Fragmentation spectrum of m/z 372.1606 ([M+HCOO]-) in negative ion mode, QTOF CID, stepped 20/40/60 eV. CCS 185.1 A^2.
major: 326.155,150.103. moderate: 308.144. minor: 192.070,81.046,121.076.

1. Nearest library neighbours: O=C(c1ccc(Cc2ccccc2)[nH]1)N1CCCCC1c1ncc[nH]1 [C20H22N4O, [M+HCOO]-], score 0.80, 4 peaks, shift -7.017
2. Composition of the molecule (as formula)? C15H25N3O3S
3. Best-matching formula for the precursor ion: C16H26N3O5S-
4. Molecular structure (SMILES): CC1(C)CCOC1CS(=O)(=O)N1CCCC(c2ccn[nH]2)C1
5. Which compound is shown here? 1-[(3,3-dimethyloxolan-2-yl)methanesulfonyl]-3-(1H-pyrazol-5-yl)piperidine
